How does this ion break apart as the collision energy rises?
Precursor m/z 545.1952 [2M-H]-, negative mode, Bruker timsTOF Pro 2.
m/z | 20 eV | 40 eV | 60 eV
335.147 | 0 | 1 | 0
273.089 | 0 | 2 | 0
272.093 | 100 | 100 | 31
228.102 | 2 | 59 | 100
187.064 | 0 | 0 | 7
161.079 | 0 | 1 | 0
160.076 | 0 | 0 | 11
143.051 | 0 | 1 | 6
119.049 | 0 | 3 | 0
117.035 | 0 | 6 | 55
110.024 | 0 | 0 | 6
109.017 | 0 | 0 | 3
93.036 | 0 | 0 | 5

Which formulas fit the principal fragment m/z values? 272.093 C15H14NO4-, 117.035 C8H5O-. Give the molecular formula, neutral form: C15H15NO4. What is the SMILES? CC(NC(=O)C1CC1C(=O)O)c1cc2ccccc2o1.
